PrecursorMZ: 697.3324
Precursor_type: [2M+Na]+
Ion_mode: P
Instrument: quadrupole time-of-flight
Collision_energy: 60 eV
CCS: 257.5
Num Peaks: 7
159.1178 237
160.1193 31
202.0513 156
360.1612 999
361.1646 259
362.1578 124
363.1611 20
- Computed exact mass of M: 337.1712
- Write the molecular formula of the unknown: C18H27NO3S
- SMILES: N(C(C)c1ccc2c(c1)CCCC2)S(=O)(=O)CC1CCOCC1
